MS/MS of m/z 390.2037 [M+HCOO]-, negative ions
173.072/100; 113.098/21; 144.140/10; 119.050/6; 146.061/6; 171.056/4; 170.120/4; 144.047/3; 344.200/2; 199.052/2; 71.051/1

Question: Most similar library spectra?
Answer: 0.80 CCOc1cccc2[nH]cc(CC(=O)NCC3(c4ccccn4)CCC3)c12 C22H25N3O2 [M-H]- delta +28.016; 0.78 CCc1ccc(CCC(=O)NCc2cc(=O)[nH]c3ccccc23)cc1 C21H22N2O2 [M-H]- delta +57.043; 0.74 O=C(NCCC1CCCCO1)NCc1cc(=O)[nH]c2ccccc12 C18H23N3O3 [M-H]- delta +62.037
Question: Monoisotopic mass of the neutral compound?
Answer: 345.2052
Question: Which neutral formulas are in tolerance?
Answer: C10H29FN7O3P (+0.4 ppm), C19H27N3O3 (+0.7 ppm), C19H30ClF2N (+5.8 ppm); 27 CHNOPSFCl formulas within 10 ppm
Question: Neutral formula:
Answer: C19H27N3O3
Question: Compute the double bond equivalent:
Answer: 8
Question: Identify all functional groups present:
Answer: alcohol, urea, benzene ring
Question: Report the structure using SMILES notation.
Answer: CC(C)C(O)C(C)(C)CNC(=O)NCc1coc(-c2ccccc2)n1
Question: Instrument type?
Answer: Bruker timsTOF Pro 2
Question: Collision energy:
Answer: 40 eV
Question: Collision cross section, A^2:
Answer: 202.7
